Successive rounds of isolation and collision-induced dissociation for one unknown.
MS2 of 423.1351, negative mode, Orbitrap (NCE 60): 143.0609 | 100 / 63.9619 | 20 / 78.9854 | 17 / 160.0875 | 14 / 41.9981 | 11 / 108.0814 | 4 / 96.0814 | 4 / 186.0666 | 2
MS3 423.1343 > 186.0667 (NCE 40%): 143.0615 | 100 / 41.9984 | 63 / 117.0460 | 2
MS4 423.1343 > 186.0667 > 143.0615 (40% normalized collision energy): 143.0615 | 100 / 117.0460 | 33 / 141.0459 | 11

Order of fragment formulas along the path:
C18H23N4O6S- -(C8H15NO5S)-> C10H8N3O- -(CHNO)-> C9H7N2-
Identify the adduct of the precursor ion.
[M+HCOO]-
Give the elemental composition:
C17H22N4O4S
Structure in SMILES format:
CC(NC(=O)N1CCOC2(CCS(=O)(=O)C2)C1)c1nc2ccccc2[nH]1
